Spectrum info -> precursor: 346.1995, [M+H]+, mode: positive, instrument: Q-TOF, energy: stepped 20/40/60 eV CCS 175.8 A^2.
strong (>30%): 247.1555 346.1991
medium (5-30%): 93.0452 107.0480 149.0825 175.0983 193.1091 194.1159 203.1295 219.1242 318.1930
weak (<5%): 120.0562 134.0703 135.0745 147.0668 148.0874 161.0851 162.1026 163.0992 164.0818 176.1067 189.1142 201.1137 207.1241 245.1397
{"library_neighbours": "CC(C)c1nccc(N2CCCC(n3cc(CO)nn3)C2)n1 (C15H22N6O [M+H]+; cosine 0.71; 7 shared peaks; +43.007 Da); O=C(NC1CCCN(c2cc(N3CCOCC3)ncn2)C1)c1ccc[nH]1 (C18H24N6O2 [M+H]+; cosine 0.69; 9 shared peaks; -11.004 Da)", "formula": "C16H23N7O2", "fragments": "247.1555 C13H19N4O+; 219.1242 C11H15N4O+; 203.1295 C11H15N4+; 193.1091 C9H13N4O+; 175.0983 C9H11N4+", "smiles": "OCc1cn(C2CCCN(c3ccnc(N4CCOCC4)n3)C2)nn1"}
